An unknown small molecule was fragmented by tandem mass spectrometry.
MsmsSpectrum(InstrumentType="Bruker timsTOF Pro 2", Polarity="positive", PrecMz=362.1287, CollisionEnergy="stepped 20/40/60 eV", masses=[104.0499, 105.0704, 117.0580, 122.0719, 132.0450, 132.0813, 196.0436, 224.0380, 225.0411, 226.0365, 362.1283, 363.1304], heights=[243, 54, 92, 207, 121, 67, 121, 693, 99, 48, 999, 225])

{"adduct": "[M+H]+", "formula": "C16H19N5O3S", "smiles": "O=C(NCc1nnc2n1CCC2)c1cccc(N2CCCS2(=O)=O)c1", "name": "3-(1,1-dioxo-1lambda6,2-thiazolidin-2-yl)-N-({5H,6H,7H-pyrrolo[2,1-c][1,2,4]triazol-3-yl}methyl)benzamide"}
